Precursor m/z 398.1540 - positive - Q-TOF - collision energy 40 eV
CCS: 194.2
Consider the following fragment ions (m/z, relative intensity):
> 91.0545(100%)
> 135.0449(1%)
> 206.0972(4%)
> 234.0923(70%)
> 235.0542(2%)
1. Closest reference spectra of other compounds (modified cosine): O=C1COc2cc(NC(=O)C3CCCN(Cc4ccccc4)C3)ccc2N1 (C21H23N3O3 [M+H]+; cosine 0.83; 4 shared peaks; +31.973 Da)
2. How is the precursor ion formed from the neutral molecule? [M+H]+
3. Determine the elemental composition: C21H23N3O3S
4. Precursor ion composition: C21H24N3O3S+
5. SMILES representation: O=C(NCCN1CCCS1(=O)=O)c1cn(Cc2ccccc2)c2ccccc12
